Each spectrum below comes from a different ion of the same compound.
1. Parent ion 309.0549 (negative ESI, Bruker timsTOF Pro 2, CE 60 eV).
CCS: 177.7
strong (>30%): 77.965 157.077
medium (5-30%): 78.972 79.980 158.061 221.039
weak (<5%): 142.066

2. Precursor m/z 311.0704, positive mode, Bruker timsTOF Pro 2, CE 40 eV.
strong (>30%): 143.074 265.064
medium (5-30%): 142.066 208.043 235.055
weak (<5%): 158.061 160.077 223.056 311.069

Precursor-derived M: 310.0622 from 309.0549 as [M-H]-, 310.0631 from 311.0704 as [M+H]+.
formula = C13H14N2O5S
fragments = from the [M+H]+ precursor, 265.064 C12H13N2O3S+, 235.055 C11H11N2O2S+, 208.043 C10H10NO2S+, 143.074 C10H9N+, 142.066 C10H8N+
smiles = S(=O)(=O)(NCC(O)C(=O)O)c1ccc(C)c2ncccc12
